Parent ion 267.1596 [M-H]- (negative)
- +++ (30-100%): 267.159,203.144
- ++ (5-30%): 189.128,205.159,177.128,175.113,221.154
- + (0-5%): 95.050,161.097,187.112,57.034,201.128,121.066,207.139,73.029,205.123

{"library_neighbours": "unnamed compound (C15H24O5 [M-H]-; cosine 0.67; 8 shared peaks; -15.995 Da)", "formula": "C15H24O4", "precursor_ion": "C15H23O4-", "class": "Prenol lipids / Sesquiterpenoids", "np_class": "Terpenoids; Sesquiterpenoids", "groups": "carboxylic acid, alcohol", "name": "3alpha-hydroxyilicic acid", "smiles": "C=C(C(=O)O)C1CCC2(C)CCC(O)C(C)(O)C2C1", "main_family": "Asteraceae", "instrument": "Orbitrap ID-X, MSn scans merged into one pseudo-MS2", "collision_energy": "NCE 20/40/45/60 merged"}
